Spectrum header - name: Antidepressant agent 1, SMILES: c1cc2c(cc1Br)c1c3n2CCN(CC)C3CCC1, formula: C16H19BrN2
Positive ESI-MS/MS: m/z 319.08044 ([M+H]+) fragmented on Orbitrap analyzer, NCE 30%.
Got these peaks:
72.08061	7
170.09676	9
181.08807	5
182.09576	5
183.10467	10
184.11243	100
185.12032	7
195.10463	4
196.11224	4
197.12021	32
198.12804	10
225.13928	16
239.15488	9
240.16275	85
248.00760	6
276.03937	53
319.08105	30
